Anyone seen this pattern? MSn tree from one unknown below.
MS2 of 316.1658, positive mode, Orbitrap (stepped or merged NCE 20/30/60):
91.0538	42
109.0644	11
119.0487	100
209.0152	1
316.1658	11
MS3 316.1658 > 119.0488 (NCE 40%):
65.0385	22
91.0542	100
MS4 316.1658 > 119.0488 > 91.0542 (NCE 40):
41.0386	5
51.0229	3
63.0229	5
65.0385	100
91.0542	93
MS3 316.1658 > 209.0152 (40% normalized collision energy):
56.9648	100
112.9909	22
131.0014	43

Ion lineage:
C17H22N3O3+ -(C9H15N3O2)-> C8H7O+ -(CO)-> C7H7+
adduct: [M+H]+
formula: C17H21N3O3
smiles: Cc1ccccc1C(=O)N1CCC2(CC1)C(=O)N(C)C(=O)N2C
